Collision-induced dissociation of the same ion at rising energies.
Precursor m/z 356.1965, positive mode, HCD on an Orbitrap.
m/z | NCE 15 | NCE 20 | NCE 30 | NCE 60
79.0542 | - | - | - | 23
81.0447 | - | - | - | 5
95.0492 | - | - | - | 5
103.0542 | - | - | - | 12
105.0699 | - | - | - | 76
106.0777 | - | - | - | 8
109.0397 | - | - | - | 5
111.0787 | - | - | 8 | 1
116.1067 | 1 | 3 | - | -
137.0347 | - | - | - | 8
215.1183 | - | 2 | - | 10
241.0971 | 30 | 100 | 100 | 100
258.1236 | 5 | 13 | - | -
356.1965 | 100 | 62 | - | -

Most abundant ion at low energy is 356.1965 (C20H26N3O3+); at high energy it is 241.0971 (C14H13N2O2+).
How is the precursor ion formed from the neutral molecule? [M+H]+
Write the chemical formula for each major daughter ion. 258.1236 C14H16N3O2+; 241.0971 C14H13N2O2+; 215.1183 C13H15N2O+; 105.0699 C8H9+; 103.0542 C8H7+; 79.0542 C6H7+
Which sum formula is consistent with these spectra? C20H25N3O3
Elucidated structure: CC1(NC(=O)Nc2ccc(Oc3cccc(C)c3C)nc2)CCOCC1
